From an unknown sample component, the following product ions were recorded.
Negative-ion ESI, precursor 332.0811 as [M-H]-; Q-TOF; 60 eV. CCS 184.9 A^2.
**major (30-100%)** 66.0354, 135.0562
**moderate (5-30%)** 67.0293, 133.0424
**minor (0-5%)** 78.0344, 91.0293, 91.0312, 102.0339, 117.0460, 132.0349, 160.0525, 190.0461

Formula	C16H16ClN3O3
Smiles	O=C(NC(CO)c1cccc(Cl)c1)c1cc(=O)[nH]c(C2CC2)n1
